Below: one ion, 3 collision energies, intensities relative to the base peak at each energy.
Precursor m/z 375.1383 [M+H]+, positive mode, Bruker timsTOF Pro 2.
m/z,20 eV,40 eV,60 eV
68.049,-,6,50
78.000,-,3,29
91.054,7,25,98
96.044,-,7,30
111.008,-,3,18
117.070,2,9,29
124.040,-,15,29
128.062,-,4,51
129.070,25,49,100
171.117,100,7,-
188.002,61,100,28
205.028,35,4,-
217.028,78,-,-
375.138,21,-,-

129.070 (C10H9+) becomes the base peak at high energy, while 171.117 (C13H15+) holds that role at low energy.
1. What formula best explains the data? C19H22N2O4S
2. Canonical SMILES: CNS(=O)(=O)c1ccc(C(=O)N2CC3CCCCC32c2ccccc2)o1
